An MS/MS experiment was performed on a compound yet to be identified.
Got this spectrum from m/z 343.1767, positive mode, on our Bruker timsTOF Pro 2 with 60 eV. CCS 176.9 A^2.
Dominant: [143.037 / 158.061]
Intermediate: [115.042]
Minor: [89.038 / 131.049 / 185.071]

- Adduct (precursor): [M+H]+
- Anyone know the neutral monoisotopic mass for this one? 342.1692
- Report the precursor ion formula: C18H23N4O3+
- MS2 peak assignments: 158.061 C10H8NO+; 115.042 C8H5N+
- State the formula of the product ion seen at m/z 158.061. C10H8NO+
- Which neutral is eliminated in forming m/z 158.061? C8H15N3O2
- Formula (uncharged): C18H22N4O3
- double_bond_equivalents: 10
- Substructures: amide, methoxy, tertiary amine, benzene ring, pyridine
- Annotation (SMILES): COc1nc(C(=O)N2CCCN(CC(N)=O)CC2)cc2ccccc12
